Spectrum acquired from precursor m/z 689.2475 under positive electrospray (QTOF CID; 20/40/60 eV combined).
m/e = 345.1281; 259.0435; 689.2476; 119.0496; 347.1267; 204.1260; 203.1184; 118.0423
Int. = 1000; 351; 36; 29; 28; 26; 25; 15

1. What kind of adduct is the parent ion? [2M+H]+
2. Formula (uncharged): C18H20N2O3S
3. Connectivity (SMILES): NC1CCN(C(=O)c2cccc(CS(=O)(=O)c3ccccc3)c2)C1
